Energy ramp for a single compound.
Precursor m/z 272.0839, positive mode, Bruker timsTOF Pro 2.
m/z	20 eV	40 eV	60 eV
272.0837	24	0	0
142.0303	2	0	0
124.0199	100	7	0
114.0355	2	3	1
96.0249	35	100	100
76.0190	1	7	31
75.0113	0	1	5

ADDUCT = [M+H]+
FORMULA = C14H10FN3O2
SMILES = COc1ccc(-c2noc(-c3ccc(F)cn3)n2)cc1
NAME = 5-fluoro-2-[3-(4-methoxyphenyl)-1,2,4-oxadiazol-5-yl]pyridine
